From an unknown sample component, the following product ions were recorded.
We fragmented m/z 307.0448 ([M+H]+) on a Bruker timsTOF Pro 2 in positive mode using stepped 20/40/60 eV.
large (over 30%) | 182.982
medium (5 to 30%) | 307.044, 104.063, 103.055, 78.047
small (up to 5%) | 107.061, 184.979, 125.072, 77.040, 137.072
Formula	C14H15BrN2O
Smiles	c1cc(NCc2ccc(C)cc2Br)ncc1CO
